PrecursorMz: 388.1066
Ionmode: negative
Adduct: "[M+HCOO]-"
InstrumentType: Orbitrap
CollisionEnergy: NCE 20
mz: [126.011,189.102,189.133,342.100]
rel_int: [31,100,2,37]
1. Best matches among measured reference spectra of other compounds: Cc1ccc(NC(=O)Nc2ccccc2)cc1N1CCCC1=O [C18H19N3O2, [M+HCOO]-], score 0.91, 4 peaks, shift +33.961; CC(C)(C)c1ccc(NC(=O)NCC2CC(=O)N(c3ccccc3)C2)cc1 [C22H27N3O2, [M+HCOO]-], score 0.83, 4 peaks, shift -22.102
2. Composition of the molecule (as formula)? C18H18ClN3O2
3. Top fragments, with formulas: 342.100 C18H17ClN3O2-
4. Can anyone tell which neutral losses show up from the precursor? CH2O2 (formic acid from the adduct) to 342.100
5. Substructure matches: amide; urea; benzene ring; pyrrolidine; aryl chloride
6. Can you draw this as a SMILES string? O=C(Nc1ccc(C(=O)N2CCCC2)cc1)Nc1cccc(Cl)c1
